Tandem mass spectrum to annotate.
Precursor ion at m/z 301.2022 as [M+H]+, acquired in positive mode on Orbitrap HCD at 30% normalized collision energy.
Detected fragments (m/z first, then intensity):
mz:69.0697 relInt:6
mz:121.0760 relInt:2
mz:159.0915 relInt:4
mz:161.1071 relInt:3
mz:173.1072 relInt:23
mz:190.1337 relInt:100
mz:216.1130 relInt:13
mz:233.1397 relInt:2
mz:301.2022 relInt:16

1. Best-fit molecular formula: C17H24N4O
2. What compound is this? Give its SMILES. CC(NC(=O)N1Cc2cccnc2N2CCCC2C1)C1CC1
